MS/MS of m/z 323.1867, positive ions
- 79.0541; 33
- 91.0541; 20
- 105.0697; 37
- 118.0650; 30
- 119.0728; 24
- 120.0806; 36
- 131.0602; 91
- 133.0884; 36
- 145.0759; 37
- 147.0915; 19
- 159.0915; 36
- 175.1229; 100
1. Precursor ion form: [M+H]+
2. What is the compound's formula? C19H22N4O
3. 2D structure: CCN(CC)c1ccc(C=Nn2c(C)cc(C)c(C#N)c2=O)cc1
4. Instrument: Orbitrap ID-X
5. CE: NCE 60
